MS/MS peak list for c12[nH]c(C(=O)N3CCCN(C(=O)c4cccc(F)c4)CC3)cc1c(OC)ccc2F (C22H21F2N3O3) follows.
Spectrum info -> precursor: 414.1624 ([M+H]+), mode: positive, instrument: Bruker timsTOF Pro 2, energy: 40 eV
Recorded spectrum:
# faint, below 5%
95.029 [C6H4F+]
# moderate, 5-30%
137.040 [C8H6FO+],164.051,180.083,223.125,249.105
# intense, above 30% of base peak
123.024 [C7H4FO+],192.046 [C10H7FNO2+]
